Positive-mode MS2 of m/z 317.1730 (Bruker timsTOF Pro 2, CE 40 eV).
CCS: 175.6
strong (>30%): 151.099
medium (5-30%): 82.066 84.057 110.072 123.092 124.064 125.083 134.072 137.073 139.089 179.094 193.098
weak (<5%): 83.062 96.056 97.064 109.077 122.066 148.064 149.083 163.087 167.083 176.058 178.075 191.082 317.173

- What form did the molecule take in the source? [M+H]+
- Empirical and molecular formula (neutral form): C15H20N6O2
- Annotation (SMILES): COc1ccc(N(C)C(=O)C2Cn3c(C)nnc3CN2C)cn1
